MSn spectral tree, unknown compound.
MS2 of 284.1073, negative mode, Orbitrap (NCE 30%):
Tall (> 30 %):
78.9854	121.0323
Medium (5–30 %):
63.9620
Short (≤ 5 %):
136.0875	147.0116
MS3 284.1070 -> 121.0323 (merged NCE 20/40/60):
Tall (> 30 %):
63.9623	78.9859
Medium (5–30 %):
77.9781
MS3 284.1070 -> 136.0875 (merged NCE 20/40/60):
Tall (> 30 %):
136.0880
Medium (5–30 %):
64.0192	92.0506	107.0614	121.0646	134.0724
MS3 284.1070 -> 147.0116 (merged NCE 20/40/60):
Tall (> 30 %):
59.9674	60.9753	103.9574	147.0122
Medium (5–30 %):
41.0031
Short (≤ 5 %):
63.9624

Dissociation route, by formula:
C12H18N3O3S- -(C8H9N3O)-> C4H9O2S-
C12H18N3O3S- -(C5H8O3S)-> C7H10N3-
C12H18N3O3S- -(C7H11N3)-> C5H7O3S-
adduct: [M-H]-
formula: C12H19N3O3S
smiles: CC(C)S(=O)(=O)CC(=O)Nc1c2c(nn1C)CCC2
